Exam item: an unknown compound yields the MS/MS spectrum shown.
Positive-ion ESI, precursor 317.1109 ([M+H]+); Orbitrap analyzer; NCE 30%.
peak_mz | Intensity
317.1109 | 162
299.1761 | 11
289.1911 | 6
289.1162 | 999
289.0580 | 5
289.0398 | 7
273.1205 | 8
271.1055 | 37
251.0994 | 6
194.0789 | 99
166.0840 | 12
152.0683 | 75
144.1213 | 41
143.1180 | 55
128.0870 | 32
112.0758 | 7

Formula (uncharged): C14H15F3N2O3. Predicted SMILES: CC1(C)C(C(F)(F)F)CCN1C(=O)c1ccnc(C(=O)O)c1.
